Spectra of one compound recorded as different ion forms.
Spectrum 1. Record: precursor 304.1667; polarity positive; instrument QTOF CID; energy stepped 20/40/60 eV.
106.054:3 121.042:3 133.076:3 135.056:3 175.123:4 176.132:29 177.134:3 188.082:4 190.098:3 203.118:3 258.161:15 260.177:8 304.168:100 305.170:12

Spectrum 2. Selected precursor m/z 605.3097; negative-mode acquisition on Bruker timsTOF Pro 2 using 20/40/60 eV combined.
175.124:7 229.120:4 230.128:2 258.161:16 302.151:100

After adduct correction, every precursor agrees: 303.1594 from 304.1667 as [M+H]+, 303.1585 from 605.3097 as [2M-H]-.
FORMULA: C16H21N3O3
FRAGMENTS: from the [M+H]+ precursor, 260.177 C15H22N3O+, 258.161 C15H20N3O+, 188.082 C10H10N3O+, 176.132 C11H16N2+, 175.123 C11H15N2+
SMILES: C1CCCN(c2ccc(C(=O)NC3(C(=O)O)CC3)cn2)CC1
